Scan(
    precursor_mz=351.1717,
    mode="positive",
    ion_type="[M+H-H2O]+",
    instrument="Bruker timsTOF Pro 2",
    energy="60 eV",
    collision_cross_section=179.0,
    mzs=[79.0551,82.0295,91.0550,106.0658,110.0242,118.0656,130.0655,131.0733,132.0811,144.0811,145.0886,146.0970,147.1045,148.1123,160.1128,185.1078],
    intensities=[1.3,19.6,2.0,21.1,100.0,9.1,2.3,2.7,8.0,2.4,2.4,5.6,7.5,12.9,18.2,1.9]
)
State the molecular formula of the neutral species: C21H24N2O4. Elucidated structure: O=C(c1ccc(N2CCOCC2)cc1)N1CCOC(c2cccc(O)c2)C1.
